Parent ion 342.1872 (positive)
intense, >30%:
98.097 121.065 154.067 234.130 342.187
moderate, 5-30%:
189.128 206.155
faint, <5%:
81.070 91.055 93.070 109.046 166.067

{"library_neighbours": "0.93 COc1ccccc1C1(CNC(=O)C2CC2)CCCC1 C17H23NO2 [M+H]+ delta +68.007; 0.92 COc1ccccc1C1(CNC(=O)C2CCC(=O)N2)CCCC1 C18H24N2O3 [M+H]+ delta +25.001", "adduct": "[M+H]+", "neutral_mass": "341.1791", "formula": "C21H24FNO2", "smiles": "COc1ccccc1C1(CNC(=O)Cc2ccc(F)cc2)CCCC1", "instrument": "Bruker timsTOF Pro 2", "collision_energy": "20 eV", "ccs": "178.0"}
